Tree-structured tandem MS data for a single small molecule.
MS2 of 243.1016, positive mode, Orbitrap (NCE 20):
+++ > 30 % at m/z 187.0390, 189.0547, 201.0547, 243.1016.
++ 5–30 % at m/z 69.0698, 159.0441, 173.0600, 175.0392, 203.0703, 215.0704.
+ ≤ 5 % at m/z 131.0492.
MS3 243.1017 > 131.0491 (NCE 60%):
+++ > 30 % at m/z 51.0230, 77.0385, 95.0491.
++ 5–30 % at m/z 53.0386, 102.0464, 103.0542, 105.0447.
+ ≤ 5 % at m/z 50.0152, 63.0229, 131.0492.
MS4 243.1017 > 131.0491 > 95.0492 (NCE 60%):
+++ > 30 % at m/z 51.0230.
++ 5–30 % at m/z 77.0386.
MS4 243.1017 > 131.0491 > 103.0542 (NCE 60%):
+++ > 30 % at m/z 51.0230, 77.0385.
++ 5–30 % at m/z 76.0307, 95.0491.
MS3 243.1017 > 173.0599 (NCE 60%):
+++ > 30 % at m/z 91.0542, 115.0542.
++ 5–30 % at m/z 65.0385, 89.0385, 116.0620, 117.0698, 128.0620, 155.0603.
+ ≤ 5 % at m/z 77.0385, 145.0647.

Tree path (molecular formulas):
C15H15O3+ -(C6H8O2)-> C9H7O+ -(C3)-> C6H7O+
C15H15O3+ -(C6H8O2)-> C9H7O+ -(CO)-> C8H7+
C15H15O3+ -(C4H6O)-> C11H9O2+
ADDUCT	[M+H-H2O]+
FORMULA	C15H16O4
NP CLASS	Shikimates and Phenylpropanoids > Coumarins
SMILES	C=C(C)C(O)Cc1c(OC)ccc2ccc(=O)oc12
NAME	Auraptenol
